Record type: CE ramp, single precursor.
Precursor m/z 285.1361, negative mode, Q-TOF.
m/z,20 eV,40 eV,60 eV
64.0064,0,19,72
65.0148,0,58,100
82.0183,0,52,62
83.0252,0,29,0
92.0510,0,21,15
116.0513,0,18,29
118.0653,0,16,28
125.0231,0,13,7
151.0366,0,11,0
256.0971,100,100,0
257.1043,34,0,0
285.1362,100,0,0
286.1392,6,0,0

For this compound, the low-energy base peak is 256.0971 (C13H12N4O2-) and the high-energy base peak is 65.0148 (C3HN2-).
1. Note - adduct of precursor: [M-H]-
2. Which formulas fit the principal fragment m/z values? 256.0971 C13H12N4O2-, 151.0366 C6H5N3O2-, 125.0231 C4H3N3O2-, 118.0653 C8H8N-, 116.0513 C8H6N-, 92.0510 C6H6N-, 83.0252 C3H3N2O-, 82.0183 C3H2N2O-
3. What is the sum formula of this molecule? C15H18N4O2
4. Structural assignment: CCOc1cc(C(=O)NCC2CC2c2cccnc2)n[nH]1
